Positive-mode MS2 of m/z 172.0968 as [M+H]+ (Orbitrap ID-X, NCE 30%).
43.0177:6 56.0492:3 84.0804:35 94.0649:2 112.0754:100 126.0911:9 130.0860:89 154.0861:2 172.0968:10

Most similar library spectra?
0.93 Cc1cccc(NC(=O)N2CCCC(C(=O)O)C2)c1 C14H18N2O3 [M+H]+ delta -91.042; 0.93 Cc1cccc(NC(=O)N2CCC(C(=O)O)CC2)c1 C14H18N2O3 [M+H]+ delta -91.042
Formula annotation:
C8H13NO3
Annotate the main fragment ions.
130.0860 C6H12NO2+, 112.0754 C6H10NO+, 84.0804 C5H10N+
Any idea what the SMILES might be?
CC(=O)N1CCC(C(=O)O)CC1
